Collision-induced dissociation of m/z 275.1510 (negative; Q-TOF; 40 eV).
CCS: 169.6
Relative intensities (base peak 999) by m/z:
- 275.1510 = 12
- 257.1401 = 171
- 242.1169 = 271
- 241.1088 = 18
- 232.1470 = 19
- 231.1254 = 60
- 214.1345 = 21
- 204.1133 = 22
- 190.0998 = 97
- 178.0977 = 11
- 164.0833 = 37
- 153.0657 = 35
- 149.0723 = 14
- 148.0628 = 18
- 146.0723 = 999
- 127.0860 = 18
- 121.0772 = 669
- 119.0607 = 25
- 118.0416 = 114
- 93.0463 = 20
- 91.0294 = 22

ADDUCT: [M-H]-
FORMULA: C14H20N4O2
SMILES: N1CCN(C(=O)c2[nH]nc3c2CCCC3)C(C)(C)C1=O
NAME: 3,3-dimethyl-4-(4,5,6,7-tetrahydro-2H-indazole-3-carbonyl)piperazin-2-one
